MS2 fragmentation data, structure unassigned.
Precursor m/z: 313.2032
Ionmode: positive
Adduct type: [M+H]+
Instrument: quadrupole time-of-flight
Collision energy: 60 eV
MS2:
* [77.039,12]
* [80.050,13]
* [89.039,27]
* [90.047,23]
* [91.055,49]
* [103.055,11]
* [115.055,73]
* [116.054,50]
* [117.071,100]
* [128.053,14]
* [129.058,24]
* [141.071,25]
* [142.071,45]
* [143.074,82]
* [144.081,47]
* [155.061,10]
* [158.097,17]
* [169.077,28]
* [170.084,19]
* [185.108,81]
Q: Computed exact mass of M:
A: 312.1950
Q: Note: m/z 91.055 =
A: C7H7+
Q: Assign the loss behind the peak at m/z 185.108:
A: C6H12N2O
Q: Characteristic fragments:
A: 91.055 = benzyl/tropylium
Q: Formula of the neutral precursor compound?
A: C18H24N4O
Q: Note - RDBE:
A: 9
Q: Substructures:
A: amide; tertiary amine; benzene ring; pyrrolidine; pyrazole
Q: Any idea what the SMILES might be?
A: Cc1cc(C)n(-c2ccc(CN3CCC(CC(N)=O)C3)cc2)n1
Q: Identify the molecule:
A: 2-(1-{[4-(3,5-dimethyl-1H-pyrazol-1-yl)phenyl]methyl}pyrrolidin-3-yl)acetamide
